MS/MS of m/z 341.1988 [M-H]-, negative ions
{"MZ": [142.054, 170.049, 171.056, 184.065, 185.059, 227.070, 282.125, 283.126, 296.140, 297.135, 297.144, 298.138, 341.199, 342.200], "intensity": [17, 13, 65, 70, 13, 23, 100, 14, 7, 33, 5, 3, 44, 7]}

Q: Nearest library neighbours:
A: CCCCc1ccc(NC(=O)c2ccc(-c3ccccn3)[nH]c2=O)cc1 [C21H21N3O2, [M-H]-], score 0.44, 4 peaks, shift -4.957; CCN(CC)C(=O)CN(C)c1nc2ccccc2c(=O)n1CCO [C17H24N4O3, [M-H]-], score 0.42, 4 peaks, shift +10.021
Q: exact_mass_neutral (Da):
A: 342.2056
Q: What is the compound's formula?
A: C19H26N4O2
Q: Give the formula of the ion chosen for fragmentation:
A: C19H25N4O2-
Q: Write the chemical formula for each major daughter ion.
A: 297.135 C16H17N4O2-; 282.125 C16H16N3O2-; 171.056 C10H7N2O-
Q: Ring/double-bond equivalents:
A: 9
Q: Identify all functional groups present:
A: amide; tertiary amine; pyridine
Q: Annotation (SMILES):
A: CCC(CC)(CNC(=O)c1ccc(-c2ccncc2)[nH]c1=O)N(C)C
Q: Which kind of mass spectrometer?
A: Bruker timsTOF Pro 2
Q: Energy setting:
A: 40 eV
Q: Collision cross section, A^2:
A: 191.1
